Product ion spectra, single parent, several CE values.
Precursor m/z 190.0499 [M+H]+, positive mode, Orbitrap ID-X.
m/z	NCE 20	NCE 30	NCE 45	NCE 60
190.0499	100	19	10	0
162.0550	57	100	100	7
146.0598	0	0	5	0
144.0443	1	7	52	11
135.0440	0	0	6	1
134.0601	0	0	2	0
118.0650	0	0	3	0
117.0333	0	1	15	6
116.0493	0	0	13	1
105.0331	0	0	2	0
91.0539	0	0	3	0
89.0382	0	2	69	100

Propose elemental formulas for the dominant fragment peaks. 162.0550 C9H8NO2+; 144.0443 C9H6NO+; 116.0493 C8H6N+. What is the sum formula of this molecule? C10H7NO3. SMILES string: O=C(O)c1cc2ccccc2c(=O)[nH]1.
